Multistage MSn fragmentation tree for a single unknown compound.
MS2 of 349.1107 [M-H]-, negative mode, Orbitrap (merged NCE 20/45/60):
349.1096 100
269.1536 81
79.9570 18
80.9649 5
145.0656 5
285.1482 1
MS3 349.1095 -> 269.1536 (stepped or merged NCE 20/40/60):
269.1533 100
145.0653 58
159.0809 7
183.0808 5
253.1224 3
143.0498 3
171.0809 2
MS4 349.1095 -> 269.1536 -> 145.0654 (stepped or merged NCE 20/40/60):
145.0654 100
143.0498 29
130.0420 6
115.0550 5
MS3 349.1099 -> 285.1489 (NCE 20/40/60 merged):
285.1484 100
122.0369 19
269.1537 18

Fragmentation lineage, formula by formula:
C18H21O5S- -(O3S)-> C18H21O2- -(C8H12O)-> C10H9O-
FORMULA: C18H22O5S
CLASS: Sulfated steroids
SMILES: CC12CCC3c4ccc(OS(=O)(=O)O)cc4CCC3C1CCC2=O
NAME: Estrone sulfate
